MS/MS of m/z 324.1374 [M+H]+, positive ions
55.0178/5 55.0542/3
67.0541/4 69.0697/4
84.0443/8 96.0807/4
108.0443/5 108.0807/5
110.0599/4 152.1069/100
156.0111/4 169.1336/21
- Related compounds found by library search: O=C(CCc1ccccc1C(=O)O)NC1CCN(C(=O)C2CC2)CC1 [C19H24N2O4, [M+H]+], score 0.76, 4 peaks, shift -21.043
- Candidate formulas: C15H21N3O3S (-0.7 ppm), C13H23FNO5P (+1.0 ppm), C10H22ClN7OS (+1.9 ppm); 19 CHNOPSFCl formulas within 5 ppm
- Best-fit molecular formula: C15H21N3O3S
- Compound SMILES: c1cccnc1CS(=O)(=O)NC(=O)C1CC1C1CCNCC1
- Proposed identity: rac-(1R,2S)-2-(piperidin-4-yl)-N-[(pyridin-2-yl)methanesulfonyl]cyclopropane-1-carboxamide
- Instrument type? Orbitrap ID-X, MSn scans merged into one pseudo-MS2
- CE: merged NCE 20/30/40/60
